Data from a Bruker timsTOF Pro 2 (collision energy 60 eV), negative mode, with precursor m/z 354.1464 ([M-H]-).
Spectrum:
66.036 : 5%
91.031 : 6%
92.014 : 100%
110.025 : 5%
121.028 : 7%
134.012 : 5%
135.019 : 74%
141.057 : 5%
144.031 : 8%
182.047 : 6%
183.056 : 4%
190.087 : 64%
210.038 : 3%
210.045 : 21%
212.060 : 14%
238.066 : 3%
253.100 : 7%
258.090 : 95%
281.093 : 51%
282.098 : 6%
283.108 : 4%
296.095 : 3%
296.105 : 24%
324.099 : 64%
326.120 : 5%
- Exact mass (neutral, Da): 355.1532
- Molecular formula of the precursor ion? C19H20N3O4-
- Propose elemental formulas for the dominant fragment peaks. 324.099 C17H14N3O4-, 281.093 C16H13N2O3-, 190.087 C11H12NO2-, 135.019 C6H3N2O2-, 92.014 C5H2NO-
- Peak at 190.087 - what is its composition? C11H12NO2-
- Loss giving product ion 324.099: C2H6
- Which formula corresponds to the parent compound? C19H21N3O4
- From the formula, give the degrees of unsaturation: 11
- Functional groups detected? amide; benzene ring; pyridine; morpholine
- Annotation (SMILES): CCOc1cccc(NC(=O)c2ccc(C(=O)N3CCOCC3)cc2)n1
